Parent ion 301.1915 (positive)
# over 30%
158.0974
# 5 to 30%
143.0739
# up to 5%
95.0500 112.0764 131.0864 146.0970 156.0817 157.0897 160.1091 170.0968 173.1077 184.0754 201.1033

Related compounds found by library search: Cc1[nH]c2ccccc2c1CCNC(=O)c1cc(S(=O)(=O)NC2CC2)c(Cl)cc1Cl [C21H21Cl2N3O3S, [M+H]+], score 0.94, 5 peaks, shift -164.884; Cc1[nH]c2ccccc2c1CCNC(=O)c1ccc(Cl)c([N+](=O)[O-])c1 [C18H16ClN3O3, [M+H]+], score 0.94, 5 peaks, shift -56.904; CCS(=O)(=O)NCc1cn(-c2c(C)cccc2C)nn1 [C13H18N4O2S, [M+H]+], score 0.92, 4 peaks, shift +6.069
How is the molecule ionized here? [M+H]+
Which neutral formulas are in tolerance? C18H24N2O2 (+1.5 ppm), C13H27F3N2S (-1.6 ppm), C15H25FN2O3 (-2.3 ppm), C13H24F4N2O (+5.8 ppm), C12H26F2N2O4 (-6.1 ppm); 17 CHNOPSFCl formulas within 10 ppm
Molecular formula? C18H24N2O2
Give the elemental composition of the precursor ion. C18H25N2O2+
What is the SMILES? O=C(CC1(OC)CCC1)NCCc1c[nH]c2c(C)cccc12
MS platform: Bruker timsTOF Pro 2
CE: 40 eV
Collision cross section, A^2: 170.8
